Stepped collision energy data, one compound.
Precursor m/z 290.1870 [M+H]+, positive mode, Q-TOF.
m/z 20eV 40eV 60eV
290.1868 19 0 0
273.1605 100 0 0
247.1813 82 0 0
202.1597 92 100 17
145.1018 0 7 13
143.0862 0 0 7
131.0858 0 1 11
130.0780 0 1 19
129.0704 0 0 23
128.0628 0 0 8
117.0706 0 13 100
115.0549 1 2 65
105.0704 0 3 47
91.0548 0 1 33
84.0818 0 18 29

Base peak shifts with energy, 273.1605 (C16H21N2O2+) first, then 117.0706 (C9H9+) at the top of the ramp.
Propose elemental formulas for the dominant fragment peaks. 273.1605 C16H21N2O2+, 247.1813 C15H23N2O+, 202.1597 C14H20N+, 145.1018 C11H13+, 131.0858 C10H11+, 130.0780 C10H10+, 129.0704 C10H9+, 117.0706 C9H9+. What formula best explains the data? C16H23N3O2. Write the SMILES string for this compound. Cc1ccccc1C1CCN(C(C)C(=O)NC(N)=O)CC1.
